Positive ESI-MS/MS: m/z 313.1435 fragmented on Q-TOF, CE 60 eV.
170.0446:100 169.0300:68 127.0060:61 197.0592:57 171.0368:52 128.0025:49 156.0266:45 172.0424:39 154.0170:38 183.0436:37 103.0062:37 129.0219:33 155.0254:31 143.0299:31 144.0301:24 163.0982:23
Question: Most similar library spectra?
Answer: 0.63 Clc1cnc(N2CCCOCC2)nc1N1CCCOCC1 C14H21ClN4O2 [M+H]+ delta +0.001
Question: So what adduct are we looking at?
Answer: [M+H]+
Question: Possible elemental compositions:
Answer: C9H18F2N6O4 (+1.5 ppm), C14H21ClN4O2 (+2.9 ppm), C14H29ClOS2 (+4.4 ppm); 40 CHNOPSFCl formulas within 10 ppm
Question: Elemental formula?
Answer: C14H21ClN4O2
Question: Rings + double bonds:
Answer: 6
Question: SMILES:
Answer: CC1COCCN1c1ncc(Cl)c(N2CCOCC2C)n1
